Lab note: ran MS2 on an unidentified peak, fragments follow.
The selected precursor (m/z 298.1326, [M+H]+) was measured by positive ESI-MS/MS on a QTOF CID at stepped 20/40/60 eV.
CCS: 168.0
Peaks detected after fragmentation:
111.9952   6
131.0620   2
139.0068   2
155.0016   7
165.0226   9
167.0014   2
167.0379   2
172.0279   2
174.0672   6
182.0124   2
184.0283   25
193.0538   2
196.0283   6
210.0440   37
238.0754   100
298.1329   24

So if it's [M+H]+, the molecule itself is 298.1326 - 1.0073 = 297.1253 Da.
Taking C14H20ClN3O2 from the 28 candidates at 10 ppm (+3.1 ppm error, RDBE 6).
Proposed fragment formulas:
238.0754 C11H13ClN3O+, loss of C3H8O
210.0440 C9H9ClN3O+, loss of C5H12O
196.0283 C8H7ClN3O+, loss of C6H14O
184.0283 C7H7ClN3O+, loss of C7H14O
165.0226 C8H6ClN2+, loss of C6H15NO2
155.0016 C6H4ClN2O+, loss of C8H17NO
111.9952 C5H3ClN+, loss of C9H18N2O2
Compound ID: 5-chloro-6-(3-propoxypiperidin-1-yl)pyridine-3-carboxamide; molecular formula C14H20ClN3O2; SMILES CCCOC1CCCN(c2ncc(C(N)=O)cc2Cl)C1
